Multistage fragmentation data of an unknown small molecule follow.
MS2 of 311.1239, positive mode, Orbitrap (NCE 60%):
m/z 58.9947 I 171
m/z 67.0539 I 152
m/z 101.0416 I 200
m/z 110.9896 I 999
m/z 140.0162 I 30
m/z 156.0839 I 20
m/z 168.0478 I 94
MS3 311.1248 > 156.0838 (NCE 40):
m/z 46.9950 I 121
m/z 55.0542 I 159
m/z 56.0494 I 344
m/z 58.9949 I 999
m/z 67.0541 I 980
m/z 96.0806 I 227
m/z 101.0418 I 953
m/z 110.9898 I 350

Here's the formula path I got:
C15H23N2OS2+ -(C7H9NOS)-> C8H14NS+
adduct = [M+H]+
formula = C15H22N2OS2
smiles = O=C(c1cccs1)N1CCCN(C2CCSCC2)CC1
